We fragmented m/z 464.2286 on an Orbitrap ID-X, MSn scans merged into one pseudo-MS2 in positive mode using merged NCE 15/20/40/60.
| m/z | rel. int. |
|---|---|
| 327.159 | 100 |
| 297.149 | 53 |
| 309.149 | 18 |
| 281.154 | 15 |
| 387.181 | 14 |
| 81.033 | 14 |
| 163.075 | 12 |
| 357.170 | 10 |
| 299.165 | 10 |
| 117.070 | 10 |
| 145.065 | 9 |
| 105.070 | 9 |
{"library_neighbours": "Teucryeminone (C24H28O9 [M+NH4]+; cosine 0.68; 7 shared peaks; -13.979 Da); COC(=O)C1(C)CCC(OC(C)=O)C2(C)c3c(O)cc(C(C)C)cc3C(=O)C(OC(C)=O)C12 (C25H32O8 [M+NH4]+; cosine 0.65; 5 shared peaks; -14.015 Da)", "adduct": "[M+NH4]+", "formula": "C24H30O8", "fragments": "327.159 C20H23O4+; 309.149 C20H21O3+; 297.149 C19H21O3+", "class": "Organic acids and derivatives > Carboxylic acids and derivatives > Dicarboxylic acids and derivatives", "np_class": "Terpenoids > Diterpenoids", "smiles": "CC(=O)OCC12C(=O)CC(C)C3(CC(c4ccoc4)OC3OC(C)=O)C1CCCC21CO1", "name": "Gnaphalidin", "reported_from": "Teucrium gnaphalodes"}
